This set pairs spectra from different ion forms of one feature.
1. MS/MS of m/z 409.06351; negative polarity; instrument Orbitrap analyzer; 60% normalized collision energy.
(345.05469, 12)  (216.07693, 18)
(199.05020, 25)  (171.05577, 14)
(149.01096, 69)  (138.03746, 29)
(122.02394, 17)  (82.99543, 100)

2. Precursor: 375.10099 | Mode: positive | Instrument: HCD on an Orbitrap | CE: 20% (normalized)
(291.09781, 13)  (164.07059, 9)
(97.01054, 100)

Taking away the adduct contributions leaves 374.0941 from 409.06351 as [M+Cl]-, 374.0937 from 375.10099 as [M+H]+.
{"formula": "C18H18N2O5S", "fragments": "from the [M+H]+ precursor, 291.09781 C14H15N2O5+, 164.07059 C9H10NO2+, 97.01054 C5H5S+", "smiles": "c1cc(NC(=O)C2COCC(=O)N2Cc2cccs2)cc2c1OCCO2"}
